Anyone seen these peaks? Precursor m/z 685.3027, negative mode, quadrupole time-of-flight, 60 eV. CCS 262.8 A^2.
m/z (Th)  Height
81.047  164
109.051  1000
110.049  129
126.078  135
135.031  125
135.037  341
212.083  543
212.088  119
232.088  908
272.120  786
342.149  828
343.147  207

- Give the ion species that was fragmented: [2M-H]-
- Which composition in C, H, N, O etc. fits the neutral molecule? C16H18FN7O
- Translate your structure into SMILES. CC(C)(NC(=O)C1CCN(c2ccc(C#N)cc2F)C1)c1nnn[nH]1
